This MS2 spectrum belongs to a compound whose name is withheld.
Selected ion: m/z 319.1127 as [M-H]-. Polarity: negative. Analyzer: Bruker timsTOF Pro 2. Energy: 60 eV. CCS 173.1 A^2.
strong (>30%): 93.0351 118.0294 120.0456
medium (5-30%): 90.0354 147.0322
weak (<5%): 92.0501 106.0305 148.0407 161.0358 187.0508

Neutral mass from [M-H]-: 319.1127 + 1.0073 = 320.1200 Da.
55 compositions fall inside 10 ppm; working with C16H20N2O3S (+1.6 ppm; RDBE 8).
Here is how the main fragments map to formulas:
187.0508 C10H7N2O2-, loss of C6H12OS
161.0358 C8H5N2O2-, loss of C8H14OS
148.0407 C8H6NO2-, loss of C8H13NOS
147.0322 C8H5NO2-, loss of C8H14NOS
120.0456 C7H6NO-, loss of C9H13NO2S
118.0294 C7H4NO-, loss of C9H15NO2S
93.0351 C6H5O-, loss of C10H14N2O2S
92.0501 C6H6N-, loss of C10H13NO3S
90.0354 C6H4N-, loss of C10H15NO3S
Pretty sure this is CCSC1CCCC1NC(=O)c1cccc2c1NC(=O)CO2 - formula checks out as C16H20N2O3S.
